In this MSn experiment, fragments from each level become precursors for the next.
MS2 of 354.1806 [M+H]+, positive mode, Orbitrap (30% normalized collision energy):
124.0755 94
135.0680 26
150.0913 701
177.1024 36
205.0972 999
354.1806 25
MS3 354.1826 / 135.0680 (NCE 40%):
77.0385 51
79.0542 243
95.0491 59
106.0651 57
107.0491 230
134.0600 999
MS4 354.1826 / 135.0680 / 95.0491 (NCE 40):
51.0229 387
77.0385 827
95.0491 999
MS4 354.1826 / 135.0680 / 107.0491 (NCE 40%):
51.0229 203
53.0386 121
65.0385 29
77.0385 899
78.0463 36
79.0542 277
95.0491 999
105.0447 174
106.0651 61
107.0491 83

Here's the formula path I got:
C20H24N3O3+, minus C12H15N2O2 gives C8H9NO+, minus C2H2N gives C6H7O+
C20H24N3O3+, minus C12H15N2O2 gives C8H9NO+, minus CH2N gives C7H7O+
Question: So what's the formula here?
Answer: C20H23N3O3
Question: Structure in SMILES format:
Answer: c1ccc(C)nc1CNC(=O)C1CC(=O)N(c2cc(C)ccc2OC)C1
